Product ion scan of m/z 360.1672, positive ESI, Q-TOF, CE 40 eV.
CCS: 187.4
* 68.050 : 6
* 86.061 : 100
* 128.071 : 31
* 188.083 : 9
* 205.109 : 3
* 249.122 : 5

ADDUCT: [M+H]+
NEUTRAL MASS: 359.1594
CANDIDATE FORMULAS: C17H21N5O4 (+1.6 ppm), C14H25ClF3N3O2 (+3.3 ppm), C16H25NO8 (+5.3 ppm); 61 CHNOPSFCl formulas within 10 ppm
FORMULA: C17H21N5O4
RDBE: 10
SMILES: CC(=O)N1CC(O)CC1C(=O)NCc1nc(COc2ccccc2)n[nH]1
